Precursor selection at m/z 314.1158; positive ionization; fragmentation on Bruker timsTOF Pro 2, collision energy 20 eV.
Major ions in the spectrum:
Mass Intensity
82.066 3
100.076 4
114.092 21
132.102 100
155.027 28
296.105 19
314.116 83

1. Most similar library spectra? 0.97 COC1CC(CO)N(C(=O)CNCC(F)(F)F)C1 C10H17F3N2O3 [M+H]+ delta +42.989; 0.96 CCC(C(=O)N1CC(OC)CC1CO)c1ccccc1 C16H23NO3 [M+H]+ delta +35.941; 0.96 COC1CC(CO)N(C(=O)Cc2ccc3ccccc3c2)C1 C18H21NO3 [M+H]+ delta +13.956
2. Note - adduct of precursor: [M+H]+
3. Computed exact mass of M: 313.1081
4. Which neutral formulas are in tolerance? C15H20ClNO4 (+1.4 ppm), C16H21ClFNS (+5.7 ppm), C16H18F3NS (-8.6 ppm); 46 CHNOPSFCl formulas within 10 ppm
5. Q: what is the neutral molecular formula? C15H20ClNO4
6. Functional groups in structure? amide; alcohol; methoxy; benzene ring; pyrrolidine; aryl chloride
7. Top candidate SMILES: COc1ccc(Cl)cc1CC(=O)N1CC(OC)CC1CO
